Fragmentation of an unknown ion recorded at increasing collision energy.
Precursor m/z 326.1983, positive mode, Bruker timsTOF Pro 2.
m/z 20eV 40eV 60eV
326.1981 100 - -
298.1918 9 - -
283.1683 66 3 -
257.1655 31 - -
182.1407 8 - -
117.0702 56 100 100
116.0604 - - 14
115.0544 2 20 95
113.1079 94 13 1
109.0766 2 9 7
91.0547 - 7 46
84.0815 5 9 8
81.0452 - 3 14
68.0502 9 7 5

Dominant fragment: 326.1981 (C18H24N5O+) at low energy, 117.0702 (C9H9+) at high energy.
ADDUCT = [M+H]+
FRAGMENTS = 257.1655 C16H21N2O+, 117.0702 C9H9+, 115.0544 C9H7+, 113.1079 C6H13N2+, 91.0547 C7H7+, 81.0452 C4H5N2+
FORMULA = C18H23N5O
SMILES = CN(C)C1CN(C(=O)C2Cc3ccccc3C2)CC1n1ccnn1
